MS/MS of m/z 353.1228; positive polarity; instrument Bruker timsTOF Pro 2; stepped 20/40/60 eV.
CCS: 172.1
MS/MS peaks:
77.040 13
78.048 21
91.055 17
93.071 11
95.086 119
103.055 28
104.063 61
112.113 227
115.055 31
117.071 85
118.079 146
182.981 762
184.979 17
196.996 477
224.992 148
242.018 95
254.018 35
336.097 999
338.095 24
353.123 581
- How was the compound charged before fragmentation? [M+H]+
- Molecular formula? C17H25BrN2O
- Resolved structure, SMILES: Cc1ccc(CCC(=O)NC(CN)C2CCCC2)c(Br)c1
